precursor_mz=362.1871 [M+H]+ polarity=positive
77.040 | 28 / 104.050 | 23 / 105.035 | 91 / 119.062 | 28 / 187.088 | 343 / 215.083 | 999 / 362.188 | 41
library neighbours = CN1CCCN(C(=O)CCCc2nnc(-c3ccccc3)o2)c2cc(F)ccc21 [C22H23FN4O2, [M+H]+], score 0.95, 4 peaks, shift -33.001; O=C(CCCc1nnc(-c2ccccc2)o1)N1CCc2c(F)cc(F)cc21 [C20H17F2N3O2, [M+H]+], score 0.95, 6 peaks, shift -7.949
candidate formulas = C22H23N3O2 (+2.2 ppm), C12H30ClFN5O2P (-3.2 ppm), C17H21F2N7 (-7.8 ppm); 57 CHNOPSFCl formulas within 10 ppm
formula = C22H23N3O2
fragments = 215.083 C12H11N2O2+; 187.088 C11H11N2O+
groups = amide, benzene ring
smiles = Cc1cccc2c1N(C(=O)CCCc1nnc(-c3ccccc3)o1)CCC2
instrument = Bruker timsTOF Pro 2
collision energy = 20/40/60 eV combined
ccs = 192.4
